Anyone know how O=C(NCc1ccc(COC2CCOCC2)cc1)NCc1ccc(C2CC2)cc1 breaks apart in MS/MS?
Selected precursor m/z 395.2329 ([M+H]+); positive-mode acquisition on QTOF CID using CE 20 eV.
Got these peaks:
dominant	293.1655	131.0862
intermediate	276.1390	250.1600	120.0817
minor	175.0869	91.0548
Ion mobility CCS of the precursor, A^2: 209.4
